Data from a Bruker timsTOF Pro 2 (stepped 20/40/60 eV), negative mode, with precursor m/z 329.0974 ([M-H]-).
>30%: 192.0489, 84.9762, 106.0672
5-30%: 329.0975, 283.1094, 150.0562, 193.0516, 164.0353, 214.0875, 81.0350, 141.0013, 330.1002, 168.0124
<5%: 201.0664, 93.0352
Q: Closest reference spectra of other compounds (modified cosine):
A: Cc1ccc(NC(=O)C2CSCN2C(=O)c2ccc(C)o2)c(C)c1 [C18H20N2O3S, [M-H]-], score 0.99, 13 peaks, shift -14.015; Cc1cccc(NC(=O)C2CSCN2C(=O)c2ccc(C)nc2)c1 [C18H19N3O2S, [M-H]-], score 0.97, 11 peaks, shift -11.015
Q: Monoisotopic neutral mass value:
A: 330.1038
Q: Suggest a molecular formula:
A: C17H18N2O3S
Q: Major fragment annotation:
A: 283.1094 C16H15N2O3-; 192.0489 C10H10NOS-; 150.0562 C8H8NO2-; 106.0672 C7H8N-; 84.9762 C3HOS-
Q: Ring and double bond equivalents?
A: 10
Q: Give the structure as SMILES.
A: Cc1cccc(NC(=O)C2CSCN2C(=O)c2occc2C)c1
